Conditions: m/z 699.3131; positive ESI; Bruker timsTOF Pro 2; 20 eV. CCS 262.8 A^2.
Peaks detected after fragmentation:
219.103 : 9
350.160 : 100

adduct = [2M+H]+
formula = C18H23NO6
fragments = 350.160 C18H24NO6+; 219.103 C13H15O3+
groups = carboxylic acid; amide; methoxy; benzene ring; morpholine
name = 4-[4-(cyclopentyloxy)-3-methoxybenzoyl]morpholine-3-carboxylic acid
smiles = COc1cc(C(=O)N2CCOCC2C(=O)O)ccc1OC1CCCC1
